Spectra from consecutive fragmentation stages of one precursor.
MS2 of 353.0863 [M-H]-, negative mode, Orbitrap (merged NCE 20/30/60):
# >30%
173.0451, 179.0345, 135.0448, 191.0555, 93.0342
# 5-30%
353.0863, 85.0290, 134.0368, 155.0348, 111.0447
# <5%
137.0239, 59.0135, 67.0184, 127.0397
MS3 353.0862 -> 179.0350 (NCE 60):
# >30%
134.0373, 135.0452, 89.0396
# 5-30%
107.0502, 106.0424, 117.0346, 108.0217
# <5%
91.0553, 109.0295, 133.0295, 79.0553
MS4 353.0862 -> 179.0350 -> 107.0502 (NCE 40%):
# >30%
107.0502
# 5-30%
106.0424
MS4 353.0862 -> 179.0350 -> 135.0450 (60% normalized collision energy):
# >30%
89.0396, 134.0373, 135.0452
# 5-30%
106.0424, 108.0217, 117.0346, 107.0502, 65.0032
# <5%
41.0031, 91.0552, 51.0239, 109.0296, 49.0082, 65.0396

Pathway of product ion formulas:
C16H17O9- -(C7H10O5)-> C9H7O4- -(C2O3)-> C7H7O-
C16H17O9- -(C7H10O5)-> C9H7O4- -(CO2)-> C8H7O2-
From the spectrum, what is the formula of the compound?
C16H18O9
Biosynthetic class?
Shikimates and Phenylpropanoids / Phenylpropanoids (C6-C3)
Identify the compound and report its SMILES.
O=C(C=Cc1ccc(O)c(O)c1)OC1C(O)CC(O)(C(=O)O)CC1O
Name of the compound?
Cryptochlorogenic acid
